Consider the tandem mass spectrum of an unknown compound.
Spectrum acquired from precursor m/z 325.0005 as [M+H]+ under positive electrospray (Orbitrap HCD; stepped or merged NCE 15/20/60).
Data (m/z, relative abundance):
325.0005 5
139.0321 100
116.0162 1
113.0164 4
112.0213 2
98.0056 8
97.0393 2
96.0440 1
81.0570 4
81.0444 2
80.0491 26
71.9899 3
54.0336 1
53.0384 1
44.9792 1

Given [M+H]+, one obtains M = 325.0005 - 1.0073 = 323.9932 Da.
Elemental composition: C13H13BrN2OS, +0.1 ppm, RDBE 8.
Which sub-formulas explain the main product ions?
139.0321 C6H7N2S+, loss of C7H7BrO
113.0164 C4H5N2S+, loss of C9H9BrO
Substructures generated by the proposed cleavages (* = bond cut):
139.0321 *CCSc1ncccn1
113.0164 *Sc1ncccn1
Compound: Cc1ccc(OCCSc2ncccn2)c(Br)c1; Formula: C13H13BrN2OS
